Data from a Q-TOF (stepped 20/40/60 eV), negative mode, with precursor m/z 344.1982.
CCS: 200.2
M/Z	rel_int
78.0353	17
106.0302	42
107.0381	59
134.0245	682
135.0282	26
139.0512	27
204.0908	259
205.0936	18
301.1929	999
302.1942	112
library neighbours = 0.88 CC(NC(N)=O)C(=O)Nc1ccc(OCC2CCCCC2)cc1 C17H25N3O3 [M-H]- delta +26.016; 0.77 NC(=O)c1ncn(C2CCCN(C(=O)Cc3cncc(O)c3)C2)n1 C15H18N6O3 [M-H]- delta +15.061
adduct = [M-H]-
neutral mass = 345.2052
candidate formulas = C19H27N3O3 (+0.7 ppm), C12H27N9OS (-1.3 ppm), C14H28ClN7O (+3.2 ppm), C12H24FN9O2 (+5.1 ppm), C11H28FN5O6 (+9.0 ppm); 27 CHNOPSFCl formulas within 10 ppm
formula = C19H27N3O3
rdbe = 8
smiles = NC(=O)N1CCCC1C(=O)Nc1ccc(OCC2CCCCC2)cc1
name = (2S)-N2-[4-(cyclohexylmethoxy)phenyl]pyrrolidine-1,2-dicarboxamide
